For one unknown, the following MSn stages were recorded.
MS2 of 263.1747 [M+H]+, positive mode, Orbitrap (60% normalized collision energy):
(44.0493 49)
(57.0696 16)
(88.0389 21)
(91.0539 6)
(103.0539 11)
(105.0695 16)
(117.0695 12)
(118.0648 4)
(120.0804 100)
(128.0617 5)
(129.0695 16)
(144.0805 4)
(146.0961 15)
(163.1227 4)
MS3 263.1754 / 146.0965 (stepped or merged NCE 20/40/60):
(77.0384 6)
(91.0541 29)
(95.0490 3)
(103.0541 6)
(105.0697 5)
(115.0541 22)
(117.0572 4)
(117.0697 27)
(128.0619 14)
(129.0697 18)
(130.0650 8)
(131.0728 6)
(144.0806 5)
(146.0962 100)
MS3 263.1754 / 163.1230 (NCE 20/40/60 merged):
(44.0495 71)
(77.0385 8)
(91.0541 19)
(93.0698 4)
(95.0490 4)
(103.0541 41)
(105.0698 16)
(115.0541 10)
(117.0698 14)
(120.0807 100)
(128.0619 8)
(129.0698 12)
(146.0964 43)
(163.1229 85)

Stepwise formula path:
C15H23N2O2+, minus C5H11NO2 gives C10H12N+
C15H23N2O2+, minus C5H8O2 gives C10H15N2+
So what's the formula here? C15H22N2O2. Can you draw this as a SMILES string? CC(C)(C)OC(=O)N1CCNCC1c1ccccc1. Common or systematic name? tert-Butyl 2-phenylpiperazine-1-carboxylate.
